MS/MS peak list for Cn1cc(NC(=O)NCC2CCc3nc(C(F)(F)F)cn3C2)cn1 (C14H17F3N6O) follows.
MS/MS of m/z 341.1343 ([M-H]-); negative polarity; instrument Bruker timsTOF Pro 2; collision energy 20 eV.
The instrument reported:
# | mass | INTENSITY | ion
1 | 96.0601 | 95 | 
2 | 218.0918 | 1000 | C9H11F3N3-
3 | 244.0670 | 285 | 
4 | 244.0724 | 359 | C10H9F3N3O-
5 | 244.0774 | 128 | 
6 | 341.1362 | 234 | C14H16F3N6O-
CCS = 183.6
